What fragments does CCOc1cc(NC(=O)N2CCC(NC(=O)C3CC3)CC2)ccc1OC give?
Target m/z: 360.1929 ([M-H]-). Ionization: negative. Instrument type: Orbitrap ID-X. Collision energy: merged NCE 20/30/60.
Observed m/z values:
(41.9981 35)[CNO-] (84.0450 248)[C4H6NO-] (110.0606 52)[C6H8NO-] (149.0112 34) (165.1028 35)[C9H13N2O-] (167.1191 999)[C9H15N2O-] (360.1929 66)[C19H26N3O4-]
